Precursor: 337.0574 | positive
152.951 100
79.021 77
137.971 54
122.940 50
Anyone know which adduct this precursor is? [M+Na]+. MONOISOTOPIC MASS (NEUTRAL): 314.0683. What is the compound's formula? C14H11ClN6O. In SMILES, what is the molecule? Cc1nccc(C(=O)Nc2ccn(-c3ncccc3Cl)n2)n1. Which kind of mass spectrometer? Orbitrap ID-X. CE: NCE 60%.
